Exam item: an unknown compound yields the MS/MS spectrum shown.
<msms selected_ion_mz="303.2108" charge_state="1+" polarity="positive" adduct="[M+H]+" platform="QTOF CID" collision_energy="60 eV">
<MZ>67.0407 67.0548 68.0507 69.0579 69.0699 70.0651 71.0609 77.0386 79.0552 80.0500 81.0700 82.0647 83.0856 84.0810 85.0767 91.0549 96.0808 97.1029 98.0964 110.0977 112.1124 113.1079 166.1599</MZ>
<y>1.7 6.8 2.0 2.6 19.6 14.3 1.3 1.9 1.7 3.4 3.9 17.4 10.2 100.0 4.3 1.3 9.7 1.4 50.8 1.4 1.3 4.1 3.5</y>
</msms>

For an [M+H]+ ion, the uncharged species has mass 303.2108 - 1.0073 = 302.2035 Da.
At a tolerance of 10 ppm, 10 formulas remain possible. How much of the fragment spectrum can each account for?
C13H24F2N6 +1.6 ppm, 100%
C15H30N2O2S +2.4 ppm, 99%
C15H27FN2O3 +9.8 ppm, 99%
While C15H30N2O2S and C13H24F2N6 explain an equal share of the peaks, the assignment goes to C15H30N2O2S (+2.4 ppm, RDBE 2).
Fragment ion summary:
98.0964 C6H12N+, loss of C9H19NO2S
96.0808 C6H10N+, loss of C9H21NO2S
84.0810 C5H10N+, loss of C10H21NO2S; tetrahydropyridinium (piperidine type)
83.0856 C6H11+, loss of C9H20N2O2S
82.0647 C5H8N+, loss of C10H23NO2S
70.0651 C4H8N+, loss of C11H23NO2S
69.0699 C5H9+, loss of C10H22N2O2S
Interpreted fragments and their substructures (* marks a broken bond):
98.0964 *CN1CCCC(*)C1
96.0808 *CN1CCCC(*)C1
84.0810 *C1CCCN(*)C1
83.0856 *CCCCCC*
Match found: C15H30N2O2S / CS(=O)(=O)NC1CCCN(CCC2CCCCCC2)C1
